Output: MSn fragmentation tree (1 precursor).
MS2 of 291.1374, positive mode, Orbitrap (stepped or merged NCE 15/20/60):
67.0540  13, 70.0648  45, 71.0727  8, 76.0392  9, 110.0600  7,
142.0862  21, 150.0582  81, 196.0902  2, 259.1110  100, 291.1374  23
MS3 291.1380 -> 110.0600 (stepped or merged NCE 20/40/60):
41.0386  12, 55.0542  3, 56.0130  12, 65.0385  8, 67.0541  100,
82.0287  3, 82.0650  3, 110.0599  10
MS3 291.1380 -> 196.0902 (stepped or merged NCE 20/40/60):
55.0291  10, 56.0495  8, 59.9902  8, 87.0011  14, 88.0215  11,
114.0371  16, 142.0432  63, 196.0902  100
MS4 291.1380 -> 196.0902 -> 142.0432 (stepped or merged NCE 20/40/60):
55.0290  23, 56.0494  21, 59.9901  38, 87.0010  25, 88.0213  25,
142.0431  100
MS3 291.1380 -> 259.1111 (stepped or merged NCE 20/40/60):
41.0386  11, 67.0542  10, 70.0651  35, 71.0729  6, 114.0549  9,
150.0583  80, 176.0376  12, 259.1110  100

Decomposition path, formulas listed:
C12H23N2O4S+ -(C6H15NO3S)-> C6H8NO+
C12H23N2O4S+ -(CH4O)-> C11H19N2O3S+
- Ion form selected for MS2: [M+H]+
- Which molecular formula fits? C12H22N2O4S
- Canonical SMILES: COC1(CNC(=O)N2CCS(=O)(=O)CC2C)CCC1
